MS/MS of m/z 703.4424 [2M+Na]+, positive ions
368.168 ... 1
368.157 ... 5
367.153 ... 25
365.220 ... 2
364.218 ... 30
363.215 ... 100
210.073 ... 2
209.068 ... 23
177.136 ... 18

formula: C20H28N4O
fragments: 363.215 C20H28N4NaO+, 209.068 C11H10N2NaO+, 177.136 C9H18N2Na+
smiles: CCN1CCC2CCC(C1)N2C(=O)NCCc1ccc2[nH]ccc2c1
instrument: Bruker timsTOF Pro 2
collision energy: stepped 20/40/60 eV
ccs: 259.7
